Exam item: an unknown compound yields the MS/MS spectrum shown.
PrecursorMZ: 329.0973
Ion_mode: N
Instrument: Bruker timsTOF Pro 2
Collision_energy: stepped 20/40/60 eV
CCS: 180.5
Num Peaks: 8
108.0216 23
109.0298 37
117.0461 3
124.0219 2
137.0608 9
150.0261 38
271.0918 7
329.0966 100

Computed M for [M-H]-: 329.0973 + 1.0073 = 330.1046
74 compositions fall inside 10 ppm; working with C17H18N2O3S (+2.3 ppm; RDBE 10).
Going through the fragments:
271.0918 C15H15N2OS-, loss of C2H2O2
150.0261 C7H6N2S-, loss of C10H11O3
137.0608 C8H9O2-, loss of C9H8N2OS
109.0298 C6H5O2-, loss of C11H12N2OS
108.0216 C6H4O2-, loss of C11H13N2OS
Structure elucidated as CCOc1ccccc1OCC(=O)Nc1sc(C)c(C)c1C#N; its formula is C17H18N2O3S.
